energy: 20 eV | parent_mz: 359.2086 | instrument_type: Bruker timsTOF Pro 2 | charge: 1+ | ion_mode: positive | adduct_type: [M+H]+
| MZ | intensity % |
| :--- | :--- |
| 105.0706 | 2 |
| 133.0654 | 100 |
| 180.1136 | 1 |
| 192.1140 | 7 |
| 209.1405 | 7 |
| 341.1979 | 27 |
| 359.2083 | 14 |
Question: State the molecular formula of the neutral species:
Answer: C19H26N4O3
Question: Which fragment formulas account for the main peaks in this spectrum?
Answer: 341.1979 C19H25N4O2+, 209.1405 C10H17N4O+, 192.1140 C10H14N3O+, 133.0654 C9H9O+
Question: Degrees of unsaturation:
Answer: 9
Question: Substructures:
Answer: amide, alcohol, benzene ring
Question: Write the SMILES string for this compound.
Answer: CCc1ccccc1C(=O)NCC1CC(c2nn(C)c(=O)n2C)CC1O
